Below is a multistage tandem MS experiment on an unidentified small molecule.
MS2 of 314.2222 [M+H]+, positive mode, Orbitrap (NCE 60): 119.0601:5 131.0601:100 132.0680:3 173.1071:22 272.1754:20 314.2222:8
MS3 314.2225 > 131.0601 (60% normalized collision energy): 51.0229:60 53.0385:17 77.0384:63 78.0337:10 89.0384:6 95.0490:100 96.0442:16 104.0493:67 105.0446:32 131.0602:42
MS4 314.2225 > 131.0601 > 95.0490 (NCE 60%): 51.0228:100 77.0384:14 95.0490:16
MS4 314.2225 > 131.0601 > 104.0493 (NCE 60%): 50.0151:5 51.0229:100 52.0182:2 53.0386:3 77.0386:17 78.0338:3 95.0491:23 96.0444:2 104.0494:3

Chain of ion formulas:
C19H28N3O+ -(C11H21NO)-> C8H7N2+ -(CHN)-> C7H6N+
{"formula": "C19H27N3O", "smiles": "CCCn1cnc2cc(CNC(=O)CCC3CCCC3)ccc21", "name": "3-CYCLOPENTYL-N-[(1-PROPYL-1H-1,3-BENZODIAZOL-5-YL)METHYL]PROPANAMIDE"}
